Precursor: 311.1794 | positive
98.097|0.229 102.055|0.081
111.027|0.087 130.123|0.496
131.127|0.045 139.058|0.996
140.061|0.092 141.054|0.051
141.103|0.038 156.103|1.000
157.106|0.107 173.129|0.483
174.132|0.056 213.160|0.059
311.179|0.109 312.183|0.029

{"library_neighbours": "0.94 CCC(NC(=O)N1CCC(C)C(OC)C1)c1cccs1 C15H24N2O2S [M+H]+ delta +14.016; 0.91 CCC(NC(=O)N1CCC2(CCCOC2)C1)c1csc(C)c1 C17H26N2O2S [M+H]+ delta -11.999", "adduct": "[M+H]+", "formula": "C16H26N2O2S", "precursor_ion": "C16H27N2O2S+", "smiles": "c1sc(C)cc1C(CC)NC(=O)N1CCCC(OC)CC1", "instrument": "Bruker timsTOF Pro 2", "collision_energy": "20 eV", "ccs": "172.7"}
